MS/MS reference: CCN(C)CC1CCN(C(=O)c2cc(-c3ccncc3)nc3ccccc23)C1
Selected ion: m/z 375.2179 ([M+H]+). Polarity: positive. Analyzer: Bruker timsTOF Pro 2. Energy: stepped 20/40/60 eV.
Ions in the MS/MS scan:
s (above 30% of base peak):
205.077 / 375.219
m (5-30%):
233.072
w (below 5%):
151.055 / 178.066
CCS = 197.2
